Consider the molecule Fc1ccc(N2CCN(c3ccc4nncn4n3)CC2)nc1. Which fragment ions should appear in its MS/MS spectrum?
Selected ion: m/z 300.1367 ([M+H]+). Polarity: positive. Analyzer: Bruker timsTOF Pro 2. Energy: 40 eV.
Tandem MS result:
```
    300.1380,18.4% <C14H15FN7+>
    165.0828,85.7% <C9H10FN2+>
    162.0779,67.4% <C7H8N5+>
    153.0828,17.3% <C8H10FN2+>
    151.0669,17.2% <C8H8FN2+>
    139.0672,45.9% <C7H8FN2+>
    137.0517,29.5% <C7H6FN2+>
    125.0514,31.5% <C6H6FN2+>
    123.0360,17.5% <C6H4FN2+>
    121.0514,100.0% <C5H5N4+>
    107.0609,21.0% <C6H7N2+>
    96.0247,30.8% <C5H3FN+>
```
CCS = 172.4
